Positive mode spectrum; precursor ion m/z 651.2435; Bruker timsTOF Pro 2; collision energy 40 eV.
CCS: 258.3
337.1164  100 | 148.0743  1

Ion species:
[2M+Na]+
Write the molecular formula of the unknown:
C17H18N2O4
Annotated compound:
2-[1-(5-phenyl-1,2-oxazole-3-carbonyl)piperidin-3-yl]acetic acid
Elucidated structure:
c1ccccc1-c1cc(C(=O)N2CCCC(CC(=O)O)C2)no1
